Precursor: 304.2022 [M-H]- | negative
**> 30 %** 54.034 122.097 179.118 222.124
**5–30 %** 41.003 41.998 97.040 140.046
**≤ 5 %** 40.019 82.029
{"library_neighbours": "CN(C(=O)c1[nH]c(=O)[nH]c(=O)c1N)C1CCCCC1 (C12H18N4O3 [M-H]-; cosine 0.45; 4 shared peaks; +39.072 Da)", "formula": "C17H27N3O2", "groups": "pyrimidine", "smiles": "CNc1cc(=O)n(C2CCCCC2)c(=O)n1C1CCCCC1", "instrument": "Orbitrap ID-X", "collision_energy": "NCE 60"}
